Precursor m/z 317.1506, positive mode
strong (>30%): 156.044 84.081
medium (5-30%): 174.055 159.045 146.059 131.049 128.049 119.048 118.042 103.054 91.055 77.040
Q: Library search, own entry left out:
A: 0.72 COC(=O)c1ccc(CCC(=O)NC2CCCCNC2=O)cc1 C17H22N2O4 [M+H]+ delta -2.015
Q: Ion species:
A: [M+H]+
Q: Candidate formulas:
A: C10H17F5N6 (-0.5 ppm), C8H22FN6O4P (+2.9 ppm), C15H25FN2S2 (-3.1 ppm), C17H20N2O4 (+3.2 ppm), C14H21F5O2 (-9.0 ppm); 46 CHNOPSFCl formulas within 10 ppm
Q: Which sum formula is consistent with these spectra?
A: C17H20N2O4
Q: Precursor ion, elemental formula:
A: C17H21N2O4+
Q: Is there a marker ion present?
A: 77.040 = phenyl
Q: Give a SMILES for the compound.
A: C1(=O)NCCCCC1NC(=O)c1oc2ccccc2c1COC
Q: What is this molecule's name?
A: 3-(methoxymethyl)-N-(2-oxoazepan-3-yl)-1-benzofuran-2-carboxamide
Q: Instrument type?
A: Bruker timsTOF Pro 2
Q: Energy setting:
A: 60 eV
Q: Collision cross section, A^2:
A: 241.6
